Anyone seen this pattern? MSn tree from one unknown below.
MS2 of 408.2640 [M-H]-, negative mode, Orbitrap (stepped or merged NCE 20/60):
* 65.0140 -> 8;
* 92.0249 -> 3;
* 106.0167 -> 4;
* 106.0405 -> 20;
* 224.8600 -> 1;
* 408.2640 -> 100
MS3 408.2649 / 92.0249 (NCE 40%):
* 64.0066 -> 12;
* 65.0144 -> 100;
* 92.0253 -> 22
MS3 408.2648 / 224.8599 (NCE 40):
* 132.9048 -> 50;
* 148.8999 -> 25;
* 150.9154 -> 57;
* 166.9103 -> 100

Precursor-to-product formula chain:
C25H34N3O2-, minus C21H32O2 gives C4H2N3-
{"formula": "C25H35N3O2", "name": "Zuranolone", "smiles": "CC1(O)CCC2C(CCC3C2CCC2(C)C(C(=O)Cn4cc(C#N)cn4)CCC32)C1"}
